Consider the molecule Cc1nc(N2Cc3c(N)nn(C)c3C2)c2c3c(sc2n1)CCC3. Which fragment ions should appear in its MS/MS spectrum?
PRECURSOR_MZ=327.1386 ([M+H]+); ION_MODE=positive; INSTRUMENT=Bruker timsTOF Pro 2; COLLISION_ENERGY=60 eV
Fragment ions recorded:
93.045:0.16;95.061:0.49
104.050:0.22;121.012:0.16
122.071:0.36;137.017:0.15
148.022:0.16;150.037:0.13
162.037:0.27;165.048:0.14
175.033:0.47;177.049:0.39
189.049:1.00;204.059:0.17
206.075:0.43;218.076:0.24
Collision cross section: 179.2
